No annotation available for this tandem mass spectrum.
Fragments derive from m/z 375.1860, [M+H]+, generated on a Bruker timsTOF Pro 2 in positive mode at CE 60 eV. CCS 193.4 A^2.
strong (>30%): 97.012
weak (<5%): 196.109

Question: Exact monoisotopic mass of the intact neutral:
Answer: 374.1776
Question: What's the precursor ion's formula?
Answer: C19H27N4O2S+
Question: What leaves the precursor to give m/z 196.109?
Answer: C10H13NS
Question: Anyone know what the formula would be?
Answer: C19H26N4O2S
Question: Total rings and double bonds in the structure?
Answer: 9
Question: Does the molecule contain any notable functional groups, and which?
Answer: alcohol, tertiary amine, piperidine, thiophene
Question: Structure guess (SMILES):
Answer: O=c1cc(N2CCC(O)CC2)cnn1C1CCCN(Cc2cccs2)C1
Question: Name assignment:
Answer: 5-(4-hydroxypiperidin-1-yl)-2-{1-[(thiophen-2-yl)methyl]piperidin-3-yl}-2,3-dihydropyridazin-3-one
